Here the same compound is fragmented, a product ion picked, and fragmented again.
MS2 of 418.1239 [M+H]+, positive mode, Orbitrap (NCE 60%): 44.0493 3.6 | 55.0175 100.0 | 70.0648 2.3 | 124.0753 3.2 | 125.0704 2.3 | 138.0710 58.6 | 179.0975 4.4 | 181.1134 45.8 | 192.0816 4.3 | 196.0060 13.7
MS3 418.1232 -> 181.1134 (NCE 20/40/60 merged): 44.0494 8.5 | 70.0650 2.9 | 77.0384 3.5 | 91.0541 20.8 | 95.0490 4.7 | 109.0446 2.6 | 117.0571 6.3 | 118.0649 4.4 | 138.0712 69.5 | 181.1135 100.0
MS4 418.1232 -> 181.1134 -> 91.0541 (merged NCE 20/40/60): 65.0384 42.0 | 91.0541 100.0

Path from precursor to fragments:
C20H21FN3O4S+ -(C10H7NO4S)-> C10H14FN2+
Which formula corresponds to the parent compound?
C20H20FN3O4S
Annotation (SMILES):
O=C(CCN1C(=O)c2ccccc2S1(=O)=O)N1CCN(c2ccccc2F)CC1
